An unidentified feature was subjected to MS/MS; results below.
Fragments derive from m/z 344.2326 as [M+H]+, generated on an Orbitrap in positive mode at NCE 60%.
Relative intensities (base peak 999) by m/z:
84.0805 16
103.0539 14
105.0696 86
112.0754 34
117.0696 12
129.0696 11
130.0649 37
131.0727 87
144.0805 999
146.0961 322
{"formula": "C20H29N3O2", "smiles": "CC(C)C(=O)N1CCC(C(=O)NC2CN(C)Cc3ccccc32)CC1"}
